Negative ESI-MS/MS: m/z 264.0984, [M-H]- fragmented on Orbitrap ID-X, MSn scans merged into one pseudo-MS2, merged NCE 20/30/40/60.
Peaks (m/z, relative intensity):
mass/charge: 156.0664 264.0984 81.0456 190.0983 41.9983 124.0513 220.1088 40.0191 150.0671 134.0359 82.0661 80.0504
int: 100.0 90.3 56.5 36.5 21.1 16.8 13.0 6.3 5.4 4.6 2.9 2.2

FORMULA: C12H15N3O4
SMILES: Cc1[nH]ncc1C(=O)N1CC2COCC2(C(=O)O)C1
